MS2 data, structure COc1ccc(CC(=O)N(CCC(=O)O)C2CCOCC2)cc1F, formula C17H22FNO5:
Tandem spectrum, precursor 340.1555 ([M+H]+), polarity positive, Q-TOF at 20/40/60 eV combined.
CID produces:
s [above 30% of base peak]: 174.1132 [C8H16NO3+]; 139.0560 [C8H8FO+]. m [5-30%]: 340.1561 [C17H23FNO5+]; 322.1459 [C17H21FNO4+]; 256.0985 [C12H15FNO4+]; 238.0881 [C12H13FNO3+]; 168.0830 [C9H11FNO+]; 114.0918 [C6H12NO+]; 102.0554 [C4H8NO2+]; 90.0559 [C3H8NO2+]; 85.0659 [C5H9O+]; 70.0658 [C4H8N+]. w [below 5%]: 196.0776 [C10H11FNO2+]; 156.1025 [C8H14NO2+]; 105.0342; 77.0396.
CCS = 176.8
